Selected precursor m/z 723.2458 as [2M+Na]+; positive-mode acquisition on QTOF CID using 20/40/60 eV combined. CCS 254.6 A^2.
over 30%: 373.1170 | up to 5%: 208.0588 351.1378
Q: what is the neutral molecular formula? C17H19FN2O5
What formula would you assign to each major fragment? 373.1170 C17H19FN2NaO5+
Tentative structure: O=C(O)C1CN(C(=O)CCN2C(=O)CCc3cc(F)ccc32)CCO1
